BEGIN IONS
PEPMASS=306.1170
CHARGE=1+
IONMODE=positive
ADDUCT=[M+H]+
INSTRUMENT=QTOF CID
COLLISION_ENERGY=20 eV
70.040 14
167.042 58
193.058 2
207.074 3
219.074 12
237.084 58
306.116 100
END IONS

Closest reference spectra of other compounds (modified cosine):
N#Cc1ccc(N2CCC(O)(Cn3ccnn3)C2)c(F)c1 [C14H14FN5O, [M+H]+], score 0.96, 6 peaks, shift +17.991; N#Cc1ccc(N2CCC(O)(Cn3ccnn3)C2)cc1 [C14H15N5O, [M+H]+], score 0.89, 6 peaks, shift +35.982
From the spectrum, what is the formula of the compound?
C14H13F2N5O
Which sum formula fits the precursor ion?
C14H14F2N5O+
Give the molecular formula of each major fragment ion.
237.084 C12H11F2N2O+; 219.074 C12H9F2N2+; 167.042 C8H5F2N2+; 70.040 C2H4N3+
Structure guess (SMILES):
N#Cc1cc(F)c(N2CCC(O)(Cn3ccnn3)C2)c(F)c1
